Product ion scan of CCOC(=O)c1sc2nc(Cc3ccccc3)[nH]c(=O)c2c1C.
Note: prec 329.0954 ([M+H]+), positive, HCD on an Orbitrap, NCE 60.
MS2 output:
| m/z | rel. int. | ion |
|---|---|---|
| 301.0648 | 45 | C15H13N2O3S+ |
| 241.0279 | 26 |  |
| 223.0173 | 28 | C9H7N2O3S+ |
| 214.0169 | 64 |  |
| 196.0062 | 95 |  |
| 184.0062 | 100 |  |
| 181.0065 | 17 | C7H5N2O2S+ |
| 165.9955 | 12 |  |
| 162.9958 | 10 | C7H3N2OS+ |
| 156.0112 | 6 |  |
| 140.0162 | 5 |  |
| 121.0645 | 5 |  |
| 113.0049 | 5 |  |
| 110.0055 | 8 |  |
| 100.0212 | 9 |  |
| 91.0538 | 90 | C7H7+ |
